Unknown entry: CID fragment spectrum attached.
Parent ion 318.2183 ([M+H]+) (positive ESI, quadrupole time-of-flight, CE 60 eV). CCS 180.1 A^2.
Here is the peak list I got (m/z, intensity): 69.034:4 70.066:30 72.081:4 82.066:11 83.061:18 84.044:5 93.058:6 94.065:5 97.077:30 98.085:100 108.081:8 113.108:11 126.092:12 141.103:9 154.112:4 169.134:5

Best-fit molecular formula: C18H27N3O2
Write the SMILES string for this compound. Cc1ccc(C)c(NC(=O)CN2CCN(C3CCOC3)CC2)c1
